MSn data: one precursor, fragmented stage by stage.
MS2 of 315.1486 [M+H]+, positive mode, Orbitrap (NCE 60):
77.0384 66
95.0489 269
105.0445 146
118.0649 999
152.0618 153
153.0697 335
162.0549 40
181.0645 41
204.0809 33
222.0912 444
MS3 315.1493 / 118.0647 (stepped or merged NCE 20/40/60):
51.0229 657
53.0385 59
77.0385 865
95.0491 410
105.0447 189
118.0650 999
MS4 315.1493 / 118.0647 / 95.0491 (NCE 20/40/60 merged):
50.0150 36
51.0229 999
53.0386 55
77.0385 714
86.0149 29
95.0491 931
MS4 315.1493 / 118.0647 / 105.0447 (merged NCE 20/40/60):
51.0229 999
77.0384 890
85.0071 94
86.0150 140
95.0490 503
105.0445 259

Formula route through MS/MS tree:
C21H19N2O+, minus C13H11NO gives C8H8N+
FORMULA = C21H18N2O
SMILES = CC1=Nc2ccccc2C(O)(c2ccccc2)N1c1ccccc1
